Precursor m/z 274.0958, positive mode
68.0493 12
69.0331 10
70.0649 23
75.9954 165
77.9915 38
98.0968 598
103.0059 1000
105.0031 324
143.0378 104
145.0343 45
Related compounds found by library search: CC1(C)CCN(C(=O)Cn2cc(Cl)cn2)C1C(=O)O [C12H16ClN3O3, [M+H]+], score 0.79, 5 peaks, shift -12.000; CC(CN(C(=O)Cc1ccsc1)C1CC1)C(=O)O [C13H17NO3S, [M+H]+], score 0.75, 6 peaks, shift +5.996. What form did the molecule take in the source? [M+H]+. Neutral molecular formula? C11H16ClN3O3. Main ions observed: 143.0378 C6H8ClN2+, 103.0059 C3H4ClN2+, 98.0968 C6H12N+. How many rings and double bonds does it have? 5. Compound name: 2-[2-(4-chloro-1H-pyrazol-1-yl)-2-methylpropanamido]butanoic acid. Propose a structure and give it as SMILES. CCC(NC(=O)C(C)(C)n1cc(Cl)cn1)C(=O)O. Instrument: Bruker timsTOF Pro 2. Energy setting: 60 eV. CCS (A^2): 158.7.
